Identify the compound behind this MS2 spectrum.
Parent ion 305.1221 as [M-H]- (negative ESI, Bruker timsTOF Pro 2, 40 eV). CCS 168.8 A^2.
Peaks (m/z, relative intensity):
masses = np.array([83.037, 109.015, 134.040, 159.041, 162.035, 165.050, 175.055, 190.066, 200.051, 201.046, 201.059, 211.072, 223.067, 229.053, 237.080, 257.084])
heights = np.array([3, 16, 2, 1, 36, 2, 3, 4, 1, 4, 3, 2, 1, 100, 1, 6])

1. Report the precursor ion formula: C15H15F2N4O-
2. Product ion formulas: 257.084 C13H10FN4O-; 229.053 C11H6FN4O-; 109.015 C3HN4O-
3. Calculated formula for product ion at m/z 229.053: C11H6FN4O-
4. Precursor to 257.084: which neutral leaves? C2H5F
5. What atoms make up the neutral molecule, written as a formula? C15H16F2N4O
6. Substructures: amide; benzene ring; aryl fluoride
7. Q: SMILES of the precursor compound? CCn1cnnc1NC(=O)C1(c2ccc(F)cc2F)CCC1
